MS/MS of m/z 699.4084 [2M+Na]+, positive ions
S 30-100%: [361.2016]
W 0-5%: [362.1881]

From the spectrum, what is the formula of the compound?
C20H26N4O
MS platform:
Bruker timsTOF Pro 2
Collision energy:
20/40/60 eV combined
